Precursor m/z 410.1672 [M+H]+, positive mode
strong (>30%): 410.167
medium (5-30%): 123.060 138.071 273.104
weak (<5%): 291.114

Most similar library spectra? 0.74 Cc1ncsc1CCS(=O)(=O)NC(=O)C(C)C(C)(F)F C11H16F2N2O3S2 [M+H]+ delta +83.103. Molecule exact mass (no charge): 409.1602. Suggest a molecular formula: C23H21F2N3O2. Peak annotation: 273.104 C15H14FN2O2+; 138.071 C8H9FN+; 123.060 C8H8F+. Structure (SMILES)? Cc1cc(CNC(=O)c2cncc(C(=O)NCc3ccc(F)c(C)c3)c2)ccc1F. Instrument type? Orbitrap ID-X. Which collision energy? NCE 20.
